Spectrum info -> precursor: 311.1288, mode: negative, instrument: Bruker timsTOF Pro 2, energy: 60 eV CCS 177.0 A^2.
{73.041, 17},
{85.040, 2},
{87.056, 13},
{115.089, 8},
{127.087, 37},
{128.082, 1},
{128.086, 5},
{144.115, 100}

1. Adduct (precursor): [M-H]-
2. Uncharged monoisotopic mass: 312.1353
3. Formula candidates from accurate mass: C10H22FN4O4P (-0.6 ppm), C14H21ClN4O2 (+2.5 ppm), C16H21FO5 (-3.9 ppm), C12H25O7P (+7.3 ppm); 39 CHNOPSFCl formulas within 10 ppm
4. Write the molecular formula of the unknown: C14H21ClN4O2
5. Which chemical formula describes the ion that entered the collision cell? C14H20ClN4O2-
6. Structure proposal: CC(C)(N)CNC(=O)CNC(=O)NCc1ccc(Cl)cc1
